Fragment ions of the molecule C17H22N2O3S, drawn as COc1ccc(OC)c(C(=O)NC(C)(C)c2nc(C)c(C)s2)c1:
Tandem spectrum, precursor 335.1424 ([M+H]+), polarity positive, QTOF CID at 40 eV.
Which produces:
-----
#1 87.0265  7
#2 114.0376  2
#3 154.0694  100
#4 156.0654  5
#5 165.0557  9
-----
Ion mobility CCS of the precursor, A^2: 180.6
